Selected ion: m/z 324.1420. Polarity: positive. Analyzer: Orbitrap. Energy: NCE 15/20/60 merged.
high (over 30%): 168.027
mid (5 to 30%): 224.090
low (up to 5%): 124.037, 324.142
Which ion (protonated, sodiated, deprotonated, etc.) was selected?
[M+Na]+
Mass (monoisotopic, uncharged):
301.1525
Formulas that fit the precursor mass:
C14H23NO6 (+0.8 ppm), C15H27NOS2 (-2.1 ppm), C8H24FN7S2 (+3.0 ppm), C15H19N5O2 (-3.6 ppm); 13 CHNOPSFCl formulas within 5 ppm
Formula:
C14H23NO6
MS2 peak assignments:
224.090 C9H15NNaO4+, 168.027 C5H7NNaO4+, 124.037 C4H7NNaO2+
Best-matching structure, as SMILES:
C=C(C(=O)OC)N(C(=O)OC(C)(C)C)C(=O)OC(C)(C)C
